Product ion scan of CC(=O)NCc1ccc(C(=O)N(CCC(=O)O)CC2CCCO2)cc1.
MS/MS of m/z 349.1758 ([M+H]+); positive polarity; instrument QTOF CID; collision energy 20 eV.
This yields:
mz 176.071 intens 100 (C10H10NO2+), mz 349.176 intens 79 (C18H25N2O5+), mz 114.092 intens 20 (C6H12NO+), mz 156.102 intens 8 (C8H14NO2+), mz 331.165 intens 7 (C18H23N2O4+), mz 289.155 intens 3 (C16H21N2O3+)
CCS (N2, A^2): 181.2
